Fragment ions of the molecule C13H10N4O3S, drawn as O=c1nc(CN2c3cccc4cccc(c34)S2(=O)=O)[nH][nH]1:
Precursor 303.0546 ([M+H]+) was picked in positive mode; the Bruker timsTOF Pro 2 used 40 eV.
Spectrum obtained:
productMz=218.0276, rel_int=10, annotation=C11H8NO2S+
productMz=179.0613, rel_int=7
productMz=173.0301, rel_int=9, annotation=C10H7NS+
productMz=154.0657, rel_int=42, annotation=C11H8N+
productMz=142.0655, rel_int=88, annotation=C10H8N+
productMz=127.0547, rel_int=18, annotation=C10H7+
productMz=115.0546, rel_int=73
productMz=98.0350, rel_int=100, annotation=C3H4N3O+
